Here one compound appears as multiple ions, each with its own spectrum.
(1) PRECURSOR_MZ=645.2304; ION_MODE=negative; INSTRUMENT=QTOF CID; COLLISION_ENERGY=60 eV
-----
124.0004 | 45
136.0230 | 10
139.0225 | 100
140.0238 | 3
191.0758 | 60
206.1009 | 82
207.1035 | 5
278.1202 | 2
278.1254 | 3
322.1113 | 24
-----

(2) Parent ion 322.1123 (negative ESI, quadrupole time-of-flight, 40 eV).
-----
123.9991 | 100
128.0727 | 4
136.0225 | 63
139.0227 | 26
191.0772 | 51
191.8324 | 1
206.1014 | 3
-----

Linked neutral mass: 323.1188 from 645.2304 as [2M-H]-, 323.1196 from 322.1123 as [M-H]-
formula	C16H21NO4S
fragments	from the [2M-H]- precursor, 322.1113 C16H20NO4S-, 206.1009 C12H16NS-, 139.0225 C7H7OS-
smiles	CSc1ccc(OC(C)C(=O)N2CCCC(C(=O)O)C2)cc1
